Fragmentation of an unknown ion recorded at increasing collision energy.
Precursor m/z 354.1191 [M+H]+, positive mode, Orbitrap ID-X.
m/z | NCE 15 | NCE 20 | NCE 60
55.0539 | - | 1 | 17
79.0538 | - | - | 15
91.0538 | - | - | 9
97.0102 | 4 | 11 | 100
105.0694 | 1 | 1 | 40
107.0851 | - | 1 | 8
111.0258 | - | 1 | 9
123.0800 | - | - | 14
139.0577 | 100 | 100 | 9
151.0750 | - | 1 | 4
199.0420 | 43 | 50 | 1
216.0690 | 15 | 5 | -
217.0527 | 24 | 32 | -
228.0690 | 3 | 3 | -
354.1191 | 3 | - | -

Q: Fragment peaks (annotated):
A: 216.0690 C9H14NO3S+; 199.0420 C9H11O3S+; 139.0577 C8H11S+; 123.0800 C8H11O+; 105.0694 C8H9+; 55.0539 C4H7+
Q: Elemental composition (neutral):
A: C17H23NO3S2
Q: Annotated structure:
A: COc1cc(C)c(C)cc1S(=O)(=O)NCC(C)(C)c1ccsc1
